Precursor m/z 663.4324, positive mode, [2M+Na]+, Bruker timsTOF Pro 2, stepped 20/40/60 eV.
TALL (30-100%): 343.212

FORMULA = C17H28N4O2
NAME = N-[(1-cyclopentyl-1H-pyrazol-3-yl)methyl]-2-ethyl-2-methylmorpholine-4-carboxamide
SMILES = CCC1(C)CN(C(=O)NCc2ccn(C3CCCC3)n2)CCO1
